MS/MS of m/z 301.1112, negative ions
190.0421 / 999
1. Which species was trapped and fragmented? [M-H]-
2. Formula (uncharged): C17H19ClN2O
3. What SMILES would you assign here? Cc1[nH]c(-c2ccc(Cl)cc2)cc1C(=O)NC1CCCC1
4. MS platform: Orbitrap ID-X
5. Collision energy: 60% (normalized)
